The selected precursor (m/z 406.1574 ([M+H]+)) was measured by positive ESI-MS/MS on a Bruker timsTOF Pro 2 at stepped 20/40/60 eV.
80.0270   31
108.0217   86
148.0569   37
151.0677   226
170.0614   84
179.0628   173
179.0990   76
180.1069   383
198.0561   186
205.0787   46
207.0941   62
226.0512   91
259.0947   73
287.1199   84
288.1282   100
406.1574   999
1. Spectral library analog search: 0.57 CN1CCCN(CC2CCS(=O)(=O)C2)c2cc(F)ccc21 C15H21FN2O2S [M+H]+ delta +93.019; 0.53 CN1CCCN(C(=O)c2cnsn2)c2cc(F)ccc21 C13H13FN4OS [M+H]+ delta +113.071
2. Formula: C23H20FN3O3
3. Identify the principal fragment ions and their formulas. 288.1282 C16H17FN2O2+; 226.0512 C13H8NO3+; 180.1069 C10H13FN2+; 179.0628 C9H8FN2O+; 151.0677 C8H8FN2+
4. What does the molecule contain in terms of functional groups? amide, aniline nitrogen, nitrile, benzene ring, furan, aryl fluoride
5. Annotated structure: CN1CCCN(C(=O)c2ccc(COc3ccccc3C#N)o2)c2cc(F)ccc21
6. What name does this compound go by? 2-{[5-(8-fluoro-5-methyl-2,3,4,5-tetrahydro-1H-1,5-benzodiazepine-1-carbonyl)furan-2-yl]methoxy}benzonitrile
